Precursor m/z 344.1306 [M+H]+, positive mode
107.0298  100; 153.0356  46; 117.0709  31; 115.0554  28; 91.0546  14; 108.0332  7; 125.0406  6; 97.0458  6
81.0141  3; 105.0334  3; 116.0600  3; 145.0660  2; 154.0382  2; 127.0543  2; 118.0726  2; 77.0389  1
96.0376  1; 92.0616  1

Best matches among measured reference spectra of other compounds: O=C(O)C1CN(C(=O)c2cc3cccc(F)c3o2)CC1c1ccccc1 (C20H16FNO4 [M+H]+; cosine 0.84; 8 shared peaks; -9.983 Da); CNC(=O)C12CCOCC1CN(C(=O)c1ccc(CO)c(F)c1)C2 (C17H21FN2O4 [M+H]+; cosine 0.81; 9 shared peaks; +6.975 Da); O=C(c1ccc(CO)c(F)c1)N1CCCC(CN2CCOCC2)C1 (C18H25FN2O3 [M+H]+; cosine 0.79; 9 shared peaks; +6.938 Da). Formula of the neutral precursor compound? C19H18FNO4. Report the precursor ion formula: C19H19FNO4+. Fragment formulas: 153.0356 C8H6FO2+; 107.0298 C7H4F+; 91.0546 C7H7+. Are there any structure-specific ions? 105.0334 = benzoyl; 91.0546 = benzyl/tropylium. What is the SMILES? O=C(c1ccc(CO)c(F)c1)N1CCCC1c1ccc2c(c1)OCO2. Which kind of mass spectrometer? Bruker timsTOF Pro 2. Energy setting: 60 eV. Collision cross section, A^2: 181.2.
